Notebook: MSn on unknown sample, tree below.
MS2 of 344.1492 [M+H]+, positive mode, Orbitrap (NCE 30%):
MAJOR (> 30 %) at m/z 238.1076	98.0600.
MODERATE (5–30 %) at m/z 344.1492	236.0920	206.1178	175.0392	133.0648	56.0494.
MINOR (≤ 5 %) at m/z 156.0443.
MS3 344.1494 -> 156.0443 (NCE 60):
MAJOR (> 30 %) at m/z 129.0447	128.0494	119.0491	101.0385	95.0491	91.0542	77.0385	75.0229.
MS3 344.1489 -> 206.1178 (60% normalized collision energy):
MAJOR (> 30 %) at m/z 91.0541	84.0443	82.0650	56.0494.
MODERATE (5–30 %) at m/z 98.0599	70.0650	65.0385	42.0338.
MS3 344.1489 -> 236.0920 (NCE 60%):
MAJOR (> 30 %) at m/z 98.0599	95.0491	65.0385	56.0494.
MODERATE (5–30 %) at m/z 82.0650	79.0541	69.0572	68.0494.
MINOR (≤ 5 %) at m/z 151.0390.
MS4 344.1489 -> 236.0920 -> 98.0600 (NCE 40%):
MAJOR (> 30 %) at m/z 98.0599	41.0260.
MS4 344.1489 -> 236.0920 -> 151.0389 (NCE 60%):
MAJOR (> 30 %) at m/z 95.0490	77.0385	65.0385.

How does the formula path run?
C19H22NO5+ -(C9H16O4)-> C10H6NO+
C19H22NO5+ -(C7H6O3)-> C12H16NO2+
C19H22NO5+ -(C7H8O)-> C12H14NO4+ -(C7H6O3)-> C5H8NO+
C19H22NO5+ -(C7H8O)-> C12H14NO4+ -(C4H7NO)-> C8H7O3+
{"formula": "C19H21NO5", "smiles": "O=C(O)c1ccc(OCC(O)CN2CCOc3ccccc3C2)cc1"}
